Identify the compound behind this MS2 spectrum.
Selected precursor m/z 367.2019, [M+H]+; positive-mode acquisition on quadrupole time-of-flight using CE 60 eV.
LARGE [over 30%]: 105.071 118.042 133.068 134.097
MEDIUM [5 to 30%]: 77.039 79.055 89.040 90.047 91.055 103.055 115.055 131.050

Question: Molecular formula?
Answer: C22H26N2O3
Question: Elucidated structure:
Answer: CCN(Cc1ccc(C(=O)N(C)C)cc1)C(=O)C1OCCc2ccccc21
